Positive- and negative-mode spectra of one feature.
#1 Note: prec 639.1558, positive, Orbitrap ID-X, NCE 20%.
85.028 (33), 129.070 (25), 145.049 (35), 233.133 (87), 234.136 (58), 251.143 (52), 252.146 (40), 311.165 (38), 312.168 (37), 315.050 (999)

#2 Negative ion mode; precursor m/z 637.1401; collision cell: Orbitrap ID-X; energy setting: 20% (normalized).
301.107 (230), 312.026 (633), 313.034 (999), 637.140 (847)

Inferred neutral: 638.1485 from 639.1558 as [M+H]+, 638.1474 from 637.1401 as [M-H]-
Question: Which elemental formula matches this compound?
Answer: C28H30O17
Question: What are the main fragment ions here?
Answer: from the [M-H]- precursor, 313.034 C16H9O7-, 312.026 C16H8O7-
Question: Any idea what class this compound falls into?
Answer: Flavonoid glycosides
Question: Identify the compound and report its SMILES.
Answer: O(C1OC(CO)C(O)C(O)C1O)C1C(Oc2c(-c3ccc(O)cc3)oc3cc4c(c(O)c3c2=O)OCO4)OC(CO)C(O)C1O
